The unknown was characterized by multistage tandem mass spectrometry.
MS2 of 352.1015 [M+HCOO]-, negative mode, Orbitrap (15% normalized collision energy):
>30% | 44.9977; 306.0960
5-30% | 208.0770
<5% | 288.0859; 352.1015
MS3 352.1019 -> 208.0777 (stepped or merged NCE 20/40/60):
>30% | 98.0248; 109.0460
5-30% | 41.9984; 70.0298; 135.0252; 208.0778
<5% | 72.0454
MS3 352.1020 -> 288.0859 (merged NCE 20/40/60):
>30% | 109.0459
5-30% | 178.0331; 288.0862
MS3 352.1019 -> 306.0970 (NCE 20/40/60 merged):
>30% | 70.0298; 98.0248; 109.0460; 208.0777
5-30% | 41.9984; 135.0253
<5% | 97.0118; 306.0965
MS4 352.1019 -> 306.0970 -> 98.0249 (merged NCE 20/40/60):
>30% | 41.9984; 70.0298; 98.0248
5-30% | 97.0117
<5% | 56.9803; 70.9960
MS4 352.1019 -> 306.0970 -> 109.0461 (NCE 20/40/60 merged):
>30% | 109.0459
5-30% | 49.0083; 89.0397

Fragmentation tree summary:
C17H19FNO4S- -(C6H8O2S)-> C11H11FNO2-
C17H19FNO4S- -(CH4O3)-> C16H15FNOS-
C17H19FNO4S- -(CH2O2)-> C16H17FNO2S- -(C12H13FS)-> C4H4NO2-
C17H19FNO4S- -(CH2O2)-> C16H17FNO2S- -(C9H11NO2S)-> C7H6F-
1. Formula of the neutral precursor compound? C16H18FNO2S
2. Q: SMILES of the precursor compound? CC(O)(CNC(=O)Cc1ccc(F)cc1)Cc1ccsc1
